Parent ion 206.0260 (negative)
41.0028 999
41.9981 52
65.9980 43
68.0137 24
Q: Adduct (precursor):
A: [M-H]-
Q: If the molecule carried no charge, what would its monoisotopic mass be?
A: 207.0332
Q: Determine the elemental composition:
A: C10H6FNO3
Q: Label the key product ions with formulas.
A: 65.9980 C3NO-
Q: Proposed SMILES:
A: O=C(O)c1cc(-c2ccccc2F)no1
Q: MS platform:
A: Orbitrap ID-X
Q: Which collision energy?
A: NCE 60%
